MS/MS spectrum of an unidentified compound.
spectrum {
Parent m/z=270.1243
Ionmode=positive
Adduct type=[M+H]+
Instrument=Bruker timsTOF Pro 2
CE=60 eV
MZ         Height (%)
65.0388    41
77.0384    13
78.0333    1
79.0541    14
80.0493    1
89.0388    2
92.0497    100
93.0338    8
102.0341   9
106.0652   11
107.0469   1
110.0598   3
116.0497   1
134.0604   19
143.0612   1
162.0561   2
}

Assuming [M+H]+, subtracting the adduct gives 270.1243 - 1.0073 = 269.1170 Da for the neutral.
Mass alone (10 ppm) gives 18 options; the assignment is C15H15N3O2, error +2.2 ppm, RDBE 10.
Top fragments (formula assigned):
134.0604 C8H8NO+, loss of C7H8N2O
106.0652 C7H8N+, loss of C8H8N2O2
102.0341 C7H4N+, loss of C8H12N2O2
92.0497 C6H6N+, loss of C9H10N2O2
79.0541 C6H7+, loss of C9H9N3O2
77.0384 C6H5+, loss of C9H11N3O2; phenyl
Structural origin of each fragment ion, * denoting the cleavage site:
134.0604 *c1cccc(NC(C)=O)c1
92.0497 *c1ccc(C)cn1
79.0541 *c1cccc(*)c1
77.0384 *c1cccc(*)c1
Identified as CC(=O)Nc1cccc(C(=O)Nc2ccc(C)cn2)c1 (molecular formula C15H15N3O2).
